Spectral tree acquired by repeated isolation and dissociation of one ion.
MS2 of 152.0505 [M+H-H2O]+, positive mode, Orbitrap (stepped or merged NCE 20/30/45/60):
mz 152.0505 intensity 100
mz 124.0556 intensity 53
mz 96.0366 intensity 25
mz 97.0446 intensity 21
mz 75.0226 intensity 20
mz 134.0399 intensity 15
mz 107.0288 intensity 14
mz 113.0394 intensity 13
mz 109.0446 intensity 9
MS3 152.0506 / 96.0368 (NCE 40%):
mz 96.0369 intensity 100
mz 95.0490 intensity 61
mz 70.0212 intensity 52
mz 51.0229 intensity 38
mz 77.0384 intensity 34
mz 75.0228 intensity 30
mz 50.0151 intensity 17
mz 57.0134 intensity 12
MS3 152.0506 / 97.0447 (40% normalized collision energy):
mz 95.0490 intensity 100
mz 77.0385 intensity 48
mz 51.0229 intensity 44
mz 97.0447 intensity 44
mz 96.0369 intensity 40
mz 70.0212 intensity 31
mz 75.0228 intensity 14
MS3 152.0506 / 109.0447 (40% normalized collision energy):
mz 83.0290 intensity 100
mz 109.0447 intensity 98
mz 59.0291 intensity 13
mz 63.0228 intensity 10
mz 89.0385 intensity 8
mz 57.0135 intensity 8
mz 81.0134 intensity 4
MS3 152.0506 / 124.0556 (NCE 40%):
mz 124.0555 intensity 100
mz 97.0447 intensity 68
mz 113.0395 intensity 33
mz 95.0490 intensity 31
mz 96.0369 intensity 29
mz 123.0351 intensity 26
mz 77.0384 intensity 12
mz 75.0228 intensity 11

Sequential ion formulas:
C8H7FNO+, minus C2H2NO gives C6H5F+
C8H7FNO+, minus C2HNO gives C6H6F+
C8H7FNO+, minus CHNO gives C7H6F+
C8H7FNO+, minus CO gives C7H7FN+
Formula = C8H8FNO2
Smiles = CNc1ccc(F)cc1C(=O)O
